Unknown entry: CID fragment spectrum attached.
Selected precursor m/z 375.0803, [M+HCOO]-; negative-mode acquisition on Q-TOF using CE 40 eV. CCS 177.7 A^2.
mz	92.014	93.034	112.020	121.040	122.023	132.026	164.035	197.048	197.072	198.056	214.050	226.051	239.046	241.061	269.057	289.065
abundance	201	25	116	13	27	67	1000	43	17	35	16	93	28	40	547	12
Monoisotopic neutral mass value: 330.0827
Precursor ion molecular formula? C15H14F3N2O6-
Fragment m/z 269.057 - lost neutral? CH5F3O2
Top-ranked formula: C14H13F3N2O4
Rings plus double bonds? 8
Canonical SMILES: NC(=O)C1CN(C(=O)c2ccc3c(c2)OCO3)CC1C(F)(F)F
